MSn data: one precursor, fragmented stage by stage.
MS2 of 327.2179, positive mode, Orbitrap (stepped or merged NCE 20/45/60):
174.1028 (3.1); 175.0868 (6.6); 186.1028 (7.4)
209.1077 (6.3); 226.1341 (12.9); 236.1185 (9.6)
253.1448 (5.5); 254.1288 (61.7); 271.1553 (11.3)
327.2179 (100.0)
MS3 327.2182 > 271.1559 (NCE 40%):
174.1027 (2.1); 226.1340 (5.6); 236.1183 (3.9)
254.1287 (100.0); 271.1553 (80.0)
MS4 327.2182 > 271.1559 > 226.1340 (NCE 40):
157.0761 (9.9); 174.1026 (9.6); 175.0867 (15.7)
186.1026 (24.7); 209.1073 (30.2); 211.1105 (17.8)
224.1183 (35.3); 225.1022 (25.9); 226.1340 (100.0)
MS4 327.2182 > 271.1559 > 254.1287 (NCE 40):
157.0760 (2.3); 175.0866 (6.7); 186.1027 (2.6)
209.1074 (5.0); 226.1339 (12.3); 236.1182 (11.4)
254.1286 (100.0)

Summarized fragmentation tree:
C19H27N4O+ -(C4H8)-> C15H19N4O+ -(CH3NO)-> C14H16N3+
C19H27N4O+ -(C4H8)-> C15H19N4O+ -(H3N)-> C15H16N3O+
Adduct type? [M+H]+. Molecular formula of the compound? C19H26N4O. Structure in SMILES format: Cc1cc(C)c2ccc(N3CCC(C(=O)NC(C)(C)C)C3)nc2n1.
